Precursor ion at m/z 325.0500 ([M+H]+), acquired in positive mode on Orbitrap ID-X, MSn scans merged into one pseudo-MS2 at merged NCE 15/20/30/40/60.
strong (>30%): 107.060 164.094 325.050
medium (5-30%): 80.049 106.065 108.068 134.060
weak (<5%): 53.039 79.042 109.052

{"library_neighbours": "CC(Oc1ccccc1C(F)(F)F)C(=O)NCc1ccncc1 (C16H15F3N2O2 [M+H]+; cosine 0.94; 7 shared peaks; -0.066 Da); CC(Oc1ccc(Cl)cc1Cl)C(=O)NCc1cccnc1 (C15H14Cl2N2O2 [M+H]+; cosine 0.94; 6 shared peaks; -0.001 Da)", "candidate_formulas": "C15H14Cl2N2O2 (-1.6 ppm), C14H5F5N4 (-2.2 ppm), C9H11F3N6S2 (-3.5 ppm), C11H9FN6O3S (-4.2 ppm), C13H12F4O3S (-5.0 ppm); 52 CHNOPSFCl formulas within 5 ppm", "formula": "C15H14Cl2N2O2", "smiles": "CC(Oc1ccc(Cl)cc1Cl)C(=O)NCc1ccncc1", "name": "2-(2,4-dichlorophenoxy)-N-(pyridin-4-ylmethyl)propanamide"}
